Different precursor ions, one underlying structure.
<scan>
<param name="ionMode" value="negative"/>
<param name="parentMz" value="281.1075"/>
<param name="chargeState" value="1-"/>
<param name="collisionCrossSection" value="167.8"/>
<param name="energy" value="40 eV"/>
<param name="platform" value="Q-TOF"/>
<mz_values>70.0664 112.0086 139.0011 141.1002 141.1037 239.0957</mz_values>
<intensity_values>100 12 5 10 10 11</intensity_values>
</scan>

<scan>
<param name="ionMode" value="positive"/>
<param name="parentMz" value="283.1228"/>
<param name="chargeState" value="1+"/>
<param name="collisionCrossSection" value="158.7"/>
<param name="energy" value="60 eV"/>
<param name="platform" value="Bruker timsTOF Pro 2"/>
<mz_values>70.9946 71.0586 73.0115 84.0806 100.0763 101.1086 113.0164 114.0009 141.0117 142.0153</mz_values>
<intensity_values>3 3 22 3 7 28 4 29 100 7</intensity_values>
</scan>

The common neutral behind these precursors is 282.1148 from 281.1075 as [M-H]-, 282.1155 from 283.1228 as [M+H]+.
1. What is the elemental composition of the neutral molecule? C12H18N4O2S
2. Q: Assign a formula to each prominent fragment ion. from the [M+H]+ precursor, 141.0117 C5H5N2OS+, 113.0164 C4H5N2S+, 101.1086 C5H13N2+, 100.0763 C5H10NO+, 71.0586 C3H7N2+
3. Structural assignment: CC(=O)N1CCCN(C(=O)Nc2nc(C)cs2)CC1
